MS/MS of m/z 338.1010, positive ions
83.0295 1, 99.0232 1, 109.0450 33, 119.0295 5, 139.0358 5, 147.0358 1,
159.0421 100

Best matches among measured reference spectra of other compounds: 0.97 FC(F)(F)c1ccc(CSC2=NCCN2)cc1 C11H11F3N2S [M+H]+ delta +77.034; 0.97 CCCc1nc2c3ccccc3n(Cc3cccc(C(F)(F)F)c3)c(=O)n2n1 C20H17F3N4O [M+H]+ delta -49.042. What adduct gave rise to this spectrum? [M+H]+. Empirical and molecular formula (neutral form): C17H14F3NO3. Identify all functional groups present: ester; benzene ring; pyridine; trifluoromethyl. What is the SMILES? O=C(OCc1cccc(C(F)(F)F)c1)c1cc2c([nH]c1=O)CCC2. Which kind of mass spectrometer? Bruker timsTOF Pro 2. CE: 60 eV. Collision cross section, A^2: 171.5.
